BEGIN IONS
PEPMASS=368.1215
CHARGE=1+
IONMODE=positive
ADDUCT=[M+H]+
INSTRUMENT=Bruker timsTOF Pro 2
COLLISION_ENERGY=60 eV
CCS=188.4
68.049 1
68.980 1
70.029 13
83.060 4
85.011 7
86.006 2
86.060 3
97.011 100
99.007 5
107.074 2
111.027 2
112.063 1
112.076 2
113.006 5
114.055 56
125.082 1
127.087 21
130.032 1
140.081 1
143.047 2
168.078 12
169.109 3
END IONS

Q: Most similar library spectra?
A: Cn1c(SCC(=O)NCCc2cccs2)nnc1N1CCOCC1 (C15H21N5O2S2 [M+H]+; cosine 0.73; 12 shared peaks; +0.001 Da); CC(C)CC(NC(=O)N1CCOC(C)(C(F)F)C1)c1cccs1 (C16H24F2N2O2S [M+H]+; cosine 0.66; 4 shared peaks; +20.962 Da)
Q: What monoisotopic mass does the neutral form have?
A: 367.1137
Q: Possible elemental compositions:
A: C15H21N5O2S2 (+1.5 ppm), C14H23ClFN3O3S (+2.6 ppm), C23H14FN3O (+5.8 ppm), C15H13F4N7 (-7.2 ppm); 109 CHNOPSFCl formulas within 10 ppm
Q: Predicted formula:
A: C15H21N5O2S2
Q: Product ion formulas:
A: 97.011 C5H5S+; 86.060 C4H8NO+; 85.011 C4H5S+; 70.029 C3H4NO+
Q: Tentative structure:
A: CN(Cc1ccsc1)C(=O)CSc1nnc(N2CCOCC2)n1C
